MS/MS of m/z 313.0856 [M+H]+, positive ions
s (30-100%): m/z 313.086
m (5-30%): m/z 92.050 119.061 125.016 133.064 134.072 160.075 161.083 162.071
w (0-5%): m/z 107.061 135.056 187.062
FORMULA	C16H13ClN4O
DIAGNOSTIC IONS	125.016 = chlorobenzyl
NAME	2-(3-chlorophenyl)-N-[4-(4H-1,2,4-triazol-3-yl)phenyl]acetamide
SMILES	c1c(Cl)cccc1CC(=O)Nc1ccc(-c2nnc[nH]2)cc1
INSTRUMENT	Bruker timsTOF Pro 2
COLLISION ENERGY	20/40/60 eV combined
CCS	182.1
